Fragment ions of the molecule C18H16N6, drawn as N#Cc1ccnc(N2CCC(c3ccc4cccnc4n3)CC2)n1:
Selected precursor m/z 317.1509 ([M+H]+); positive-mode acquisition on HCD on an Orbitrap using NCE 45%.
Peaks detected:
big peaks, > 30 %: m/z 131.0603 [C8H7N2+], 132.0681 [C8H8N2+], 197.1073 [C13H13N2+]
mid-size peaks, 5–30 %: m/z 147.0801, 168.0681 [C11H8N2+], 169.0760 [C11H9N2+], 171.0916 [C11H11N2+], 182.0839 [C12H10N2+], 183.0917 [C12H11N2+], 195.0916 [C13H11N2+], 300.1243 [C18H14N5+], 315.1354, 317.1508 [C18H17N6+]
small peaks, ≤ 5 %: m/z 133.0507 [C6H5N4+], 181.0761 [C12H9N2+], 185.1073 [C12H13N2+]
